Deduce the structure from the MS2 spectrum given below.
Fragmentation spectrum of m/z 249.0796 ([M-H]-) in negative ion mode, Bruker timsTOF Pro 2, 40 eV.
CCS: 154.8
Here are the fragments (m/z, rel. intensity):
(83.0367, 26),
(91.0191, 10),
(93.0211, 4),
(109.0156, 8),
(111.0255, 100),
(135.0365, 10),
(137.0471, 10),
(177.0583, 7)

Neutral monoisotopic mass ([M-H]-): 249.0796 + 1.0073 = 250.0869 Da
Mass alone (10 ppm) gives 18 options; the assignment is C11H11FN4O2, error +1.1 ppm, RDBE 8.
Which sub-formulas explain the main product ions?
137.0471 C5H5N4O-, loss of C6H5FO
111.0255 C6H4FO-, loss of C5H6N4O
109.0156 C3HN4O-, loss of C8H9FO
93.0211 C3HN4-, loss of C8H9FO2
91.0191 C6H3O-, loss of C5H7FN4O
83.0367 C2H3N4-, loss of C9H7FO2
Give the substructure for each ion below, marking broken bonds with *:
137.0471 *C(C)C(=O)Nc1nnc[nH]1
111.0255 *Oc1cccc(F)c1
109.0156 *C(=O)Nc1nnc[nH]1
91.0191 *Oc1cccc(*)c1
Identified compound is 2-(3-fluorophenoxy)-N-(4H-1,2,4-triazol-3-yl)propanamide; C11H11FN4O2; CC(Oc1cccc(F)c1)C(=O)Nc1nnc[nH]1
